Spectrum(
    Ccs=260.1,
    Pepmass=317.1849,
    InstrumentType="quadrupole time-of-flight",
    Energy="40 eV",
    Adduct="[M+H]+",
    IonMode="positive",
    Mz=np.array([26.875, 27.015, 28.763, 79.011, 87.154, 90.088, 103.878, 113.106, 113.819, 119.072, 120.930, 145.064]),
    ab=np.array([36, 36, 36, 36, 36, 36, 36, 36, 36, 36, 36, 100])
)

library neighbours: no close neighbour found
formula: C18H24N2O3
fragments: 145.064 C10H9O+, 113.106 C6H13N2+
smiles: O=C(CNC(=O)c1ccc2c(c1)CCC2)NCC1CCCC1O
